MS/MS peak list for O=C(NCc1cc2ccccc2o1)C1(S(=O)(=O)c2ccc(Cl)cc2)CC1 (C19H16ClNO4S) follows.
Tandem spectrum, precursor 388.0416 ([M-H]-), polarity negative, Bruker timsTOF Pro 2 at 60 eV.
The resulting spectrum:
93.0338=4
110.9999=10 C6H4Cl-
117.0343=100 C8H5O-
119.0507=2 C8H7O-
126.0110=40
128.0617=3
143.0491=2
150.0106=4
156.0588=53
169.0652=13
170.0731=3
171.0805=9
174.9612=5 C6H4ClO2S-
194.0378=58
